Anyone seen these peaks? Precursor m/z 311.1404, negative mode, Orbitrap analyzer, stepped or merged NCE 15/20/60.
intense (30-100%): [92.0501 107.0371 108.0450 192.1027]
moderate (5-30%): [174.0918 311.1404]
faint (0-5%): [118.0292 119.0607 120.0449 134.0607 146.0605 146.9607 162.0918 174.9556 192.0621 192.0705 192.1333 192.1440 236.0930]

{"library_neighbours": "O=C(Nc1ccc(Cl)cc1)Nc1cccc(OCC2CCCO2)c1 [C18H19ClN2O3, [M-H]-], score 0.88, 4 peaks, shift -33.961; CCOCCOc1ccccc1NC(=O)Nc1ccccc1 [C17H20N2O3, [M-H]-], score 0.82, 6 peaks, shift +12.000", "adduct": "[M-H]-", "neutral_mass": "312.1474", "candidate_formulas": "C18H20N2O3 (+0.9 ppm), C15H24ClF3O (+2.9 ppm), C13H21ClN6O (+3.7 ppm); 19 CHNOPSFCl formulas within 5 ppm", "formula": "C18H20N2O3", "smiles": "O=C(Nc1ccccc1)Nc1ccccc1OCC1CCCO1"}
